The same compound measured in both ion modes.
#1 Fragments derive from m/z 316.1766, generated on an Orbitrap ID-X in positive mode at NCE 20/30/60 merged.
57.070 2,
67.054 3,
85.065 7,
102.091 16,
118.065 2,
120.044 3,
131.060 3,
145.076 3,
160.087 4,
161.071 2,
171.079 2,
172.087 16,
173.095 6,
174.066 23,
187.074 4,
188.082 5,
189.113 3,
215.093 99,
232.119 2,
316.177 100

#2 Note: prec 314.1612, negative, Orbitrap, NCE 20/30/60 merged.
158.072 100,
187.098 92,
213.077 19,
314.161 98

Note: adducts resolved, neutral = 315.1693 from 316.1766 as [M+H]+; 315.1685 from 314.1612 as [M-H]-.
1. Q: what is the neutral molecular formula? C16H21N5O2
2. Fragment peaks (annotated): from the [M-H]- precursor, 213.077 C11H9N4O-, 187.098 C10H11N4-, 158.072 C9H8N3-
3. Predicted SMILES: C1CC(NC(=O)NCc2ccc(-c3ccnn3C)nc2)CCO1
